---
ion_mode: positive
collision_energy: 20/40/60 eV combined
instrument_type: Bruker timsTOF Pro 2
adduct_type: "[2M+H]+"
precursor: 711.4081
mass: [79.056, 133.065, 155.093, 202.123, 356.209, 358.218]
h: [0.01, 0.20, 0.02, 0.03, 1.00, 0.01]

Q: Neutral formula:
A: C19H25N5O2
Q: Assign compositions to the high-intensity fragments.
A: 356.209 C19H26N5O2+; 133.065 C9H9O+
Q: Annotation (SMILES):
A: CCc1ccccc1C(=O)N1CCC(N(C)Cc2cc(=O)[nH]c(N)n2)C1
